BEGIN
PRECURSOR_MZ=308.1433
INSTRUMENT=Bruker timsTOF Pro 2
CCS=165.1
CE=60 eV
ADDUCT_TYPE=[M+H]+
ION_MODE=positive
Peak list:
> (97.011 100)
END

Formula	C15H21N3O2S
Fragments	97.011 C5H5S+
Smiles	O=C1CCC(C(=O)N2CCCN(Cc3cccs3)CC2)N1
Name	5-{4-[(thiophen-2-yl)methyl]-1,4-diazepane-1-carbonyl}pyrrolidin-2-one
